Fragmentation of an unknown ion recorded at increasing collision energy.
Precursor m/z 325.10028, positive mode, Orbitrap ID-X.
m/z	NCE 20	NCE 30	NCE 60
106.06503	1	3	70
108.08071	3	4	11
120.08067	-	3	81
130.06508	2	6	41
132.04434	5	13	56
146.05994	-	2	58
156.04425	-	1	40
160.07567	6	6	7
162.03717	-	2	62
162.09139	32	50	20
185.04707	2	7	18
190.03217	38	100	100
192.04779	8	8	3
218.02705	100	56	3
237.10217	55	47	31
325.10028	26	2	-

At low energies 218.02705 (C11H8NO2S+) dominates the spectrum; 190.03217 (C10H8NOS+) does so at high energies.
adduct: [M+H]+
fragments: 237.10217 C15H13N2O+; 218.02705 C11H8NO2S+; 190.03217 C10H8NOS+; 185.04707 C11H7NO2+; 162.09139 C10H12NO+; 162.03717 C9H8NS+; 156.04425 C10H6NO+; 146.05994 C9H8NO+
formula: C18H16N2O2S
smiles: Cc1ccc(N2C(=O)CCSC23C(=O)Nc2ccccc23)cc1
